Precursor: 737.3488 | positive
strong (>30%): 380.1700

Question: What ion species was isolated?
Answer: [2M+Na]+
Question: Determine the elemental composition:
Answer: C18H23N5O3
Question: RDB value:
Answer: 10
Question: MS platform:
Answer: Bruker timsTOF Pro 2
Question: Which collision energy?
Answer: 40 eV
Question: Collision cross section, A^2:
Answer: 253.7
